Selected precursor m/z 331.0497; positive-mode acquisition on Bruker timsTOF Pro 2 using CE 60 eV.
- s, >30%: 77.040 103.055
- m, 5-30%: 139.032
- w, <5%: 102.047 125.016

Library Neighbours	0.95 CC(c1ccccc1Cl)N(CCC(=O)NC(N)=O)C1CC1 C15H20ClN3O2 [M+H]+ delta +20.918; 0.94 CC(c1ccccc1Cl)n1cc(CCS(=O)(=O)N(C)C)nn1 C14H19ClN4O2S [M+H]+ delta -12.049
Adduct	[M+H]+
Neutral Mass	330.0417
Candidate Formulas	C10H15FO9S (+1.0 ppm), C11H14ClF3N2O2S (+2.3 ppm), C8H12F2N4O6S (-6.5 ppm), C16H14ClF3S (-9.9 ppm); 103 CHNOPSFCl formulas within 10 ppm
Formula	C11H14ClF3N2O2S
Rdbe	4
Smiles	CN(CCc1ccc(Cl)cc1)S(=O)(=O)NCC(F)(F)F
